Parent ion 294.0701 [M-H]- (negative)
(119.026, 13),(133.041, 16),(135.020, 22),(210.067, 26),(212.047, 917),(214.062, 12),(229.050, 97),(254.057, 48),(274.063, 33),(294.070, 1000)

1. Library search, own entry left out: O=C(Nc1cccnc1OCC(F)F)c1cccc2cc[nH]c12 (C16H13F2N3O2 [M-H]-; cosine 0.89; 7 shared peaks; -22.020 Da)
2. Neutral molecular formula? C13H11F2N3O3
3. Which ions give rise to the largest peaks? 274.063 C13H9FN3O3-; 254.057 C13H8N3O3-; 229.050 C11H7N3O3-; 212.047 C11H6N3O2-
4. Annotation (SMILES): O=C(Nc1cccnc1OCC(F)F)c1ncccc1O
5. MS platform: Bruker timsTOF Pro 2
6. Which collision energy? 20 eV
7. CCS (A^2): 160.5
